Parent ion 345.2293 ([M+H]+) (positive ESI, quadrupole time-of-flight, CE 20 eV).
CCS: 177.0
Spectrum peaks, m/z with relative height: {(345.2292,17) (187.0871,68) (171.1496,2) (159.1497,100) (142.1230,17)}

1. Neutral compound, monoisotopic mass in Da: 344.2212
2. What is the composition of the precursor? C19H29N4O2+
3. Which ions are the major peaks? 187.0871 C11H11N2O+, 159.1497 C8H19N2O+, 142.1230 C8H16NO+
4. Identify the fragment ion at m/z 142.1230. C8H16NO+
5. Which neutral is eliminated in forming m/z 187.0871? C8H18N2O
6. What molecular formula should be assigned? C19H28N4O2
7. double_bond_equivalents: 8
8. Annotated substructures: methoxy, secondary amine, tertiary amine, benzene ring, morpholine, pyrazole
9. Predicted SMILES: COc1ccc(-c2n[nH]cc2CNCCN2CC(C)OC(C)C2)cc1
